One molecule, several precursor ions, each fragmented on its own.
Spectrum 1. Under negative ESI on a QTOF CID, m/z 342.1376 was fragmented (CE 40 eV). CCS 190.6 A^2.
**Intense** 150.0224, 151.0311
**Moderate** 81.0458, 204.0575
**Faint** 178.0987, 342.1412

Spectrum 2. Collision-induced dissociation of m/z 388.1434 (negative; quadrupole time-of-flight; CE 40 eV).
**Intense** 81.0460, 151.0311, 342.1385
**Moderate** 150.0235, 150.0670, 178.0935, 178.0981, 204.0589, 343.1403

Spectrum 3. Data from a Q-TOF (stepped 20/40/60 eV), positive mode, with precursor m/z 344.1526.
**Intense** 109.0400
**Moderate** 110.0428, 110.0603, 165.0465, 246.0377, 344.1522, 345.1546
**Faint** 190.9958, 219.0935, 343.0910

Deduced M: 343.1449 from 342.1376 as [M-H]-, 343.1452 from 388.1434 as [M+HCOO]-, 343.1453 from 344.1526 as [M+H]+.
Q: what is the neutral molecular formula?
C17H18FN5O2
Q: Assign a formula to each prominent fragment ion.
from the [M+HCOO]- precursor, 342.1385 C17H17FN5O2-; 204.0589 C10H7FN3O-; 178.0981 C9H12N3O-; 151.0311 C7H4FN2O-; 81.0460 C4H5N2-
Elucidated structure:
C1CC(NC(=O)c2cnn(C)c2)CCN1c1nc2c(F)cccc2o1
